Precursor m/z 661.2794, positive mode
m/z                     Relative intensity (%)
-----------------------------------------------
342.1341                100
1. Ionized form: [2M+Na]+
2. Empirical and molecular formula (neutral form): C15H18FN5O2
3. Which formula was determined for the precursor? C30H36F2N10NaO4+
4. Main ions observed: 342.1341 C15H18FN5NaO2+
5. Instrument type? Bruker timsTOF Pro 2
6. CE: 20 eV
7. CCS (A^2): 271.3
